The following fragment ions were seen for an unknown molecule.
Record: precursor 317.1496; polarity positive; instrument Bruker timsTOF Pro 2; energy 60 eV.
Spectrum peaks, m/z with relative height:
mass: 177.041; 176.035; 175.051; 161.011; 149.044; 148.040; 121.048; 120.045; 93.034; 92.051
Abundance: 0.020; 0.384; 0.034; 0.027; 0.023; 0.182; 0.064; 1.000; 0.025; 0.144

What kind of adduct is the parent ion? [M+H]+
MolecularFormula: C17H20N2O4
Structure, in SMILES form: Cn1c(=O)oc2c(C(=O)N3CCOCC3CC3CC3)cccc21
